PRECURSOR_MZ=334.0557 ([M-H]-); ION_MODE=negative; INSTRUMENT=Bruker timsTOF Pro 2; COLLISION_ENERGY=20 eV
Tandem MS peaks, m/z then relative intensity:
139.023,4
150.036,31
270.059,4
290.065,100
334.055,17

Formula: C16H14FNO4S
Smiles: O=C(O)Cc1ccc(NC(=O)c2cc3c(s2)CCOC3)cc1F
